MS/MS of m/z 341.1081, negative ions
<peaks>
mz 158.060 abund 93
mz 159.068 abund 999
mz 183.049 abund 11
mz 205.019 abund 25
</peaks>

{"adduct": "[M-H]-", "candidate_formulas": "C17H18N4O2S (+1.0 ppm), C15H20FN2O4P (+2.6 ppm), C19H16F2N2O2 (-7.6 ppm); 78 CHNOPSFCl formulas within 10 ppm", "formula": "C17H18N4O2S", "smiles": "CC(CS(=O)(=O)Nc1cc(-c2ccncc2)n[nH]1)c1ccccc1", "instrument": "Bruker timsTOF Pro 2", "collision_energy": "40 eV", "ccs": "182.7"}
